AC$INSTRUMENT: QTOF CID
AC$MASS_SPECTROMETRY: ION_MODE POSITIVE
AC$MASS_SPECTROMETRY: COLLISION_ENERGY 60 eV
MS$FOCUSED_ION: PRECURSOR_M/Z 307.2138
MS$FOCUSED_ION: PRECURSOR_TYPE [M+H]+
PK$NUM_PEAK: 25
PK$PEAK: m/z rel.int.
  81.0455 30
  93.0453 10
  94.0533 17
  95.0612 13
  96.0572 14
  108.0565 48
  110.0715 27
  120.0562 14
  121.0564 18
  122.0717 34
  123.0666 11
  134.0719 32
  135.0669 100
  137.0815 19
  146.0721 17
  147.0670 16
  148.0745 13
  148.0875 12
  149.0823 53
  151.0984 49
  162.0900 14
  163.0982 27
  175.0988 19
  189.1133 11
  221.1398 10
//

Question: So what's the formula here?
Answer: C16H26N4O2
Question: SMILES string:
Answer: CN(CC1CCCO1)c1nccnc1N(C)CC1CCCO1
